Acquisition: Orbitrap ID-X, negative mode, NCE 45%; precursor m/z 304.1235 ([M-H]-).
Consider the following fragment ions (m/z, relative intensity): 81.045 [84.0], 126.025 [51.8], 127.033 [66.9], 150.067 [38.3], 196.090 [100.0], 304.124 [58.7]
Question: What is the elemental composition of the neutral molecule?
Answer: C14H19N5OS
Question: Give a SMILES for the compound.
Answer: Cc1nc(N2CCN(C(=O)c3cn[nH]c3C)CC2)sc1C
